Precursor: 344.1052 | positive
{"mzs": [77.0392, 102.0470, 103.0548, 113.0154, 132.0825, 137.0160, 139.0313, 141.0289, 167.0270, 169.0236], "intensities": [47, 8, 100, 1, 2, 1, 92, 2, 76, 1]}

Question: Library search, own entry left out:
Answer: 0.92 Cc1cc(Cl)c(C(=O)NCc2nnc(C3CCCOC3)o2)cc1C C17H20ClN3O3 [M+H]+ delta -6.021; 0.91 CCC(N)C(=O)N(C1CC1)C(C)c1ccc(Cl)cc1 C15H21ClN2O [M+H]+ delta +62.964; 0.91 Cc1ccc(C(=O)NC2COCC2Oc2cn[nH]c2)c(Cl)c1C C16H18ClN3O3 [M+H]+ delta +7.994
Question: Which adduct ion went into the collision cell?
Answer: [M+H]+
Question: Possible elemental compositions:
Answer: C19H18ClNO3 (+1.2 ppm), C15H19F2N3S2 (-2.7 ppm), C10H11F2N9O3 (+7.7 ppm), C13H16F2N5O2P (-8.9 ppm); 80 CHNOPSFCl formulas within 10 ppm
Question: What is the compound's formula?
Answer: C19H18ClNO3
Question: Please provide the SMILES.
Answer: Cc1cc(Cl)c(C(=O)N2CCC(C(=O)O)c3ccccc32)cc1C
Question: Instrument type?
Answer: Bruker timsTOF Pro 2
Question: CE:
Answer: 60 eV
Question: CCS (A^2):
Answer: 253.8
